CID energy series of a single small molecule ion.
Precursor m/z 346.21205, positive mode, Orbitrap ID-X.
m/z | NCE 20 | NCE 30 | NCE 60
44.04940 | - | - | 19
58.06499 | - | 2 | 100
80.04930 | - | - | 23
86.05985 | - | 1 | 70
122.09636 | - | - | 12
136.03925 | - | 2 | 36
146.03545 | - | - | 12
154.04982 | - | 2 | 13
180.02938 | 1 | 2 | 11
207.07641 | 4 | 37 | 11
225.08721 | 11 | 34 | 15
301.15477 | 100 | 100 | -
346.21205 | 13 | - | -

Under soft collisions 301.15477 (C17H21N2O3+) leads; under hard collisions 58.06499 (C3H8N+) leads.
Precursor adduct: [M+H]+. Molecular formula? C19H27N3O3. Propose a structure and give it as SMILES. CN(C)C(=O)Cn1cccc(C(=O)N2CCCC(C3CCC3)C2)c1=O.
